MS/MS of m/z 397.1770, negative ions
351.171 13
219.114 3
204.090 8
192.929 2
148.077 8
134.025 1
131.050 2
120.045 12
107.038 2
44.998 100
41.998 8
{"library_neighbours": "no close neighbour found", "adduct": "[M+HCOO]-", "formula": "C21H24N2O3", "fragments": "351.171 C21H23N2O3-, 204.090 C11H12N2O2-, 148.077 C9H10NO-, 120.045 C7H6NO-, 41.998 CNO-", "neutral_losses": "CH2O2 (formic acid from the adduct) to 351.171", "smiles": "COc1ccc(N2CC(CNC(=O)CCc3ccccc3)CC2=O)cc1", "instrument": "Orbitrap ID-X, MSn scans merged into one pseudo-MS2", "collision_energy": "merged NCE 15/20/40/60"}
